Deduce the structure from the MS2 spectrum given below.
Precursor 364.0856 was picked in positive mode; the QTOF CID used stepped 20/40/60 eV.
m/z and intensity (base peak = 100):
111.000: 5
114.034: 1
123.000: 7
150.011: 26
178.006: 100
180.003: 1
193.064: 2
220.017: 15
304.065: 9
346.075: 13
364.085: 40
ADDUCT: [M+H]+
NEUTRAL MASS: 363.0775
PRECURSOR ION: C20H15ClN3O2+
FRAGMENTS: 346.075 C20H13ClN3O+, 304.065 C18H11ClN3+, 220.017 C11H7ClNO2+, 178.006 C9H5ClNO+, 150.011 C8H5ClN+, 111.000 C6H4Cl+
NEUTRAL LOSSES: H2O (water) to 346.075
FORMULA: C20H14ClN3O2
RDBE: 15
GROUPS: amide; benzene ring; pyridine; aryl chloride
SMILES: n1oc(C)c(C(=O)Nc2cccc3cccnc23)c1-c1ccccc1Cl
NAME: 3-(2-chlorophenyl)-5-methyl-N-(quinolin-8-yl)-1,2-oxazole-4-carboxamide
